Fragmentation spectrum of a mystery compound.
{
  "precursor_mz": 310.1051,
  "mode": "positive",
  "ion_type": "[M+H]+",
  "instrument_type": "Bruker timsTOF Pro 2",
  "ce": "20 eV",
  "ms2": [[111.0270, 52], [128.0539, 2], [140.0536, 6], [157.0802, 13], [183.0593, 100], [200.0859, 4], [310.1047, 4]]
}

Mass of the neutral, [M+H]+ basis: 310.1051 - 1.0073 = 309.0978 Da
Accurate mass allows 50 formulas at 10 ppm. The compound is C14H19N3OS2 (+2.8 ppm, 7 rings plus double bonds).
Interpreting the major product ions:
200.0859 C8H14N3OS+, loss of C6H6S
183.0593 C8H11N2OS+, loss of C6H9NS
157.0802 C7H13N2S+, loss of C7H7NOS
140.0536 C7H10NS+, loss of C7H10N2OS
111.0270 C6H7S+, loss of C8H13N3OS
Confirmed: Cc1csc(C(C)CNC(=O)NCc2ccc(C)s2)n1 (C14H19N3OS2).
